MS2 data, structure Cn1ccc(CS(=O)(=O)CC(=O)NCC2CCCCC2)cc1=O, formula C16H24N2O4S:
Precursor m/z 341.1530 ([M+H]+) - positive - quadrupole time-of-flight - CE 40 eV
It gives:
123.0684   100% C7H9NO+
136.0763   21%
164.0710   7%
108.0810   4% C7H10N+
138.0555   4%
94.0655   3% C6H8N+
122.0600   2% C7H8NO+
186.0219   2% C7H8NO3S+
CCS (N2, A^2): 184.7
